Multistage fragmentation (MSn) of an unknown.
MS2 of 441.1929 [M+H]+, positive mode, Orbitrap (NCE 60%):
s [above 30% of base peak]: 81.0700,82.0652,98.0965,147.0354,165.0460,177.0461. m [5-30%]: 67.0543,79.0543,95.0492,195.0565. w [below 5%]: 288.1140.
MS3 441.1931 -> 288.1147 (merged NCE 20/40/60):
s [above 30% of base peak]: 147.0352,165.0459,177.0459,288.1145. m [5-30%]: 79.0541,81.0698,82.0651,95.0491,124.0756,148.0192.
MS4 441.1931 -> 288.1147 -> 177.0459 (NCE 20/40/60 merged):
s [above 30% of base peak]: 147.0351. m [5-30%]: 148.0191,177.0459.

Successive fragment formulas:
C23H26FN4O4+ -(C8H11NO2)-> C15H15FN3O2+ -(C6H9NO)-> C9H6FN2O+
{"formula": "C23H25FN4O4", "smiles": "COc1ccc(NC(=O)N2CCC(Cn3cnc4cc(F)ccc4c3=O)CC2)c(OC)c1"}
